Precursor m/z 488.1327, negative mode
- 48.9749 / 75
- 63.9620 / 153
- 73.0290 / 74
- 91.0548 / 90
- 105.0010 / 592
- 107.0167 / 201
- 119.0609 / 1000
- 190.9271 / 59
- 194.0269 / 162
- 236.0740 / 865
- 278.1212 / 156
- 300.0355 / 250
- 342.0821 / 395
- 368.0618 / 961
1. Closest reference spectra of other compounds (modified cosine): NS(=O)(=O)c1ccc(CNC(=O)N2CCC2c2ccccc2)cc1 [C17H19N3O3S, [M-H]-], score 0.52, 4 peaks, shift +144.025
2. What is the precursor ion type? [M-H]-
3. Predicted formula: C23H27N3O5S2
4. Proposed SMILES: CCCS(=O)(=O)c1c(S(=O)(=O)CCC)c2c(C)cccn2c1C(=O)NN=Cc1ccccc1
5. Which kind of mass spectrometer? Orbitrap ID-X
6. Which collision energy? 30% (normalized)
